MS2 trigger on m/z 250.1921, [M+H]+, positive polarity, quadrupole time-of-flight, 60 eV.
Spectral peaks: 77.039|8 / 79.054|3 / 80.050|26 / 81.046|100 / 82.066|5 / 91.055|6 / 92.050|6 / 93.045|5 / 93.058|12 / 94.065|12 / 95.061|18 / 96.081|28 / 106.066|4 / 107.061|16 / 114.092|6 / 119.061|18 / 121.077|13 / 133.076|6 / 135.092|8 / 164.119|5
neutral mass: 249.1841
precursor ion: C14H24N3O+
fragments: 121.077 C7H9N2+; 119.061 C7H7N2+; 107.061 C6H7N2+; 96.081 C6H10N+; 95.061 C5H7N2+; 93.058 C6H7N+; 81.046 C4H5N2+; 80.050 C5H6N+
formula: C14H23N3O
rdbe: 5
groups: tertiary amine, piperidine, pyrazole
smiles: c1cc(C2CCCN(CCOCC3CC3)C2)[nH]n1
